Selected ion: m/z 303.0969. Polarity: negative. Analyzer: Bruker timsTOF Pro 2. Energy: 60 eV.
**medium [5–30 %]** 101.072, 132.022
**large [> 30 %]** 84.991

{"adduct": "[M-H]-", "candidate_formulas": "C13H15F3N2O3 (+2.3 ppm), C15H22ClFOS (-7.3 ppm), C10H16N4O7 (+7.5 ppm), C10H19F3N2O3S (-8.8 ppm); 47 CHNOPSFCl formulas within 10 ppm", "formula": "C13H15F3N2O3", "fragments": "132.022 C8H4O2-, 101.072 C4H9N2O-, 84.991 CF3O-", "groups": "amide, benzene ring, trifluoromethyl", "smiles": "CC(C)(NC(=O)Cc1ccc(OC(F)(F)F)cc1)C(N)=O"}
